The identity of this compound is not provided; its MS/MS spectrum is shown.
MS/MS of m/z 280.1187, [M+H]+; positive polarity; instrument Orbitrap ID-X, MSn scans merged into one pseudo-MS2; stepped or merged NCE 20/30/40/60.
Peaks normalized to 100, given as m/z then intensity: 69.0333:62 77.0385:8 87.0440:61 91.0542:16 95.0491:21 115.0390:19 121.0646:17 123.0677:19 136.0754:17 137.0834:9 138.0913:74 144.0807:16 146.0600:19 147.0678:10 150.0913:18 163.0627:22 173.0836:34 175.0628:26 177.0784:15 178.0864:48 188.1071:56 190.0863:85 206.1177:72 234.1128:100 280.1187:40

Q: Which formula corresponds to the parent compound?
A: C14H17NO5
Q: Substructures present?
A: carboxylic acid; amide; phenol; benzene ring
Q: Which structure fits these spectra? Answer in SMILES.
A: Cc1ccc(NC(=O)C2CCC(C(=O)O)O2)c(C)c1O
